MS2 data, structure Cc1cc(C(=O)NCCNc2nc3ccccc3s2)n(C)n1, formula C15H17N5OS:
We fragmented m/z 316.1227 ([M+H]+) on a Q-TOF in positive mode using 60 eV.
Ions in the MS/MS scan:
strong, > 30 %	123.0557 [C6H7N2O+]
medium, 5–30 %	151.0331 [C7H7N2S+]; 109.0109
weak, ≤ 5 %	166.0977 [C8H12N3O+]; 124.0220; 122.0717 [C6H8N3+]; 150.0380; 97.0764 [C5H9N2+]; 136.0220 [C7H6NS+]; 95.0609 [C5H7N2+]; 177.0480 [C9H9N2S+]
CCS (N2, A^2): 176.6
